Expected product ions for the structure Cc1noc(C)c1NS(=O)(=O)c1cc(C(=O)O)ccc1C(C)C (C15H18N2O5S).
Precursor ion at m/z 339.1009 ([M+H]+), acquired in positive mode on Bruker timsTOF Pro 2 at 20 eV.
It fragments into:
strong (>30%): 112.0637 [C5H8N2O+] 135.0449 149.0429 209.0276 [C10H9O3S+] 227.0381 [C10H11O4S+] 321.0912 [C15H17N2O4S+] 339.1013 [C15H19N2O5S+]
medium (5-30%): 69.0453 [C3H5N2+] 86.0598 135.0266 [C8H7S+] 175.0219 211.0428 [C10H11O3S+]
